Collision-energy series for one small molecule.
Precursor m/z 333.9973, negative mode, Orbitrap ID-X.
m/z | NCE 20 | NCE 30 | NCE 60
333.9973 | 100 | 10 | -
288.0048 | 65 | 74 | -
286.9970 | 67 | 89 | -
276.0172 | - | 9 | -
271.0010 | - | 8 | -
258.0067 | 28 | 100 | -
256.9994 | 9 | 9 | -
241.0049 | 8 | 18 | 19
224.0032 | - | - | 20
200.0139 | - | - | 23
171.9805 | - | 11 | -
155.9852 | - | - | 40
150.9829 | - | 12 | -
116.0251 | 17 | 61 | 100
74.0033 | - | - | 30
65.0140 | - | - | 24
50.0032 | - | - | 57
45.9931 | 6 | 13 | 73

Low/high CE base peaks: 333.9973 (C12H5ClN5O5-) / 116.0251 (C6H2N3-).
Q: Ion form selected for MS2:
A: [M-H]-
Q: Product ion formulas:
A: 288.0048 C12H5ClN4O3-, 286.9970 C12H4ClN4O3-, 258.0067 C12H5ClN3O2-, 241.0049 C12H4ClN3O-, 155.9852 C6H3ClNO2-, 116.0251 C6H2N3-, 74.0033 C5N-, 45.9931 NO2-
Q: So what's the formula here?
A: C12H6ClN5O5
Q: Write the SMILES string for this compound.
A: O=[N+]([O-])c1cc(Nc2ccc3nonc3c2[N+](=O)[O-])ccc1Cl
Q: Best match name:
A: HIF-2alpha-IN-3
